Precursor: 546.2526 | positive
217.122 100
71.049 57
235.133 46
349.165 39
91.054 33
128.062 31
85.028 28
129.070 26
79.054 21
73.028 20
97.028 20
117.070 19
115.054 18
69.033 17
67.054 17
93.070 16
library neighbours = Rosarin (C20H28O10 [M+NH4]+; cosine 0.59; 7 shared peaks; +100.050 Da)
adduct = [M+NH4]+
formula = C25H36O12
precursor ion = C25H40NO12+
fragments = 349.165 C19H25O6+, 235.133 C14H19O3+, 217.122 C14H17O2+, 129.070 C10H9+, 128.062 C10H8+, 91.054 C7H7+, 85.028 C4H5O2+, 71.049 C4H7O+
name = Coreoside b
smiles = OCC=CC#CC#CC=CCCC(CCO)OC1OC(CO)C(O)C(O)C1OC1OCC(O)C(O)C1O
instrument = Orbitrap ID-X, MSn scans merged into one pseudo-MS2
collision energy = merged NCE 15/20/40/60
